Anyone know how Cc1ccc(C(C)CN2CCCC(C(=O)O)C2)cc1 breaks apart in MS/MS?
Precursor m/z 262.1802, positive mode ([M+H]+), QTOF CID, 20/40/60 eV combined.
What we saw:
77.0391 (99)[C6H5+] 79.0547 (89)[C6H7+] 103.0547 (74)[C8H7+] 105.0704 (999)[C8H9+] 133.1015 (251)[C10H13+]
262.1806 (469)[C16H24NO2+]
CCS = 161.4
